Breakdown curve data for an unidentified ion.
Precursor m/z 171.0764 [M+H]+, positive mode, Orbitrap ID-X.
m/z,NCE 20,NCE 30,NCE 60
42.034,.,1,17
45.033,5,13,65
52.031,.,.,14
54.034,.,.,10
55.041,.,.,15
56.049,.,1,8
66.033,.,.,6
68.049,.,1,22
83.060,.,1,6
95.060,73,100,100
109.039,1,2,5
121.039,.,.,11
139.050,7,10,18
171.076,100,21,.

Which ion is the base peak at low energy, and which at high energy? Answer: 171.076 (C7H11N2O3+) and 95.060 (C5H7N2+), respectively.
Fragments: 139.050 C6H7N2O2+, 121.039 C6H5N2O+, 95.060 C5H7N2+, 45.033 C2H5O+
Formula: C7H10N2O3
Smiles: O=C(O)c1cn(C)nc1COC
